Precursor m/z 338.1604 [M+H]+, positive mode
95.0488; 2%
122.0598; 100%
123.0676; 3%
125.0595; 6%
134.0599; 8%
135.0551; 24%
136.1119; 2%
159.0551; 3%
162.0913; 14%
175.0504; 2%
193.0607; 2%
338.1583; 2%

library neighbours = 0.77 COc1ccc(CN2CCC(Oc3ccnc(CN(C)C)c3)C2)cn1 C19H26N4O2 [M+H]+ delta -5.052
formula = C18H19N5O2
precursor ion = C18H20N5O2+
fragments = 162.0913 C10H12NO+; 134.0599 C8H8NO+
rdbe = 12
groups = amide, methoxy, benzene ring
smiles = CCN(C(=O)c1nnn(-c2ccc(OC)cc2)n1)c1ccccc1C
instrument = Orbitrap ID-X
collision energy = NCE 20%
